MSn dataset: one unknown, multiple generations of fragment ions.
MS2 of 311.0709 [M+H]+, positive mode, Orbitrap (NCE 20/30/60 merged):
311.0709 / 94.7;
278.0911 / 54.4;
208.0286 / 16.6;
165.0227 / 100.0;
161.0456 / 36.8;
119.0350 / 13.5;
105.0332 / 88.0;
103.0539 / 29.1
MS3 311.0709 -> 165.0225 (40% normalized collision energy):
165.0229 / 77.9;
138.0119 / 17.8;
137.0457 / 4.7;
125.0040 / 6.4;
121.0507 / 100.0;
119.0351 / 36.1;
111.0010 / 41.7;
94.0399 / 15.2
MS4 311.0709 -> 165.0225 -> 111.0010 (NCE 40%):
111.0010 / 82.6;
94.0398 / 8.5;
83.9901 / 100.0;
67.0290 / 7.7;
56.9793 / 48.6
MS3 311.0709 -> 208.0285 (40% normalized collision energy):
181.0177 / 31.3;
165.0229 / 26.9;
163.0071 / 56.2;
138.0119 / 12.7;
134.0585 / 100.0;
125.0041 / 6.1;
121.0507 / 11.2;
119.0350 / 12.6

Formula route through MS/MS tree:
C14H11N6OS+ -(C8H6N2O)-> C6H5N4S+ -(C2H2N2)-> C4H3N2S+
Q: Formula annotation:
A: C14H10N6OS
Q: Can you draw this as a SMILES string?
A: S(Cc1nnc(-c2ccccc2)o1)c1ncnc2nc[nH]c12
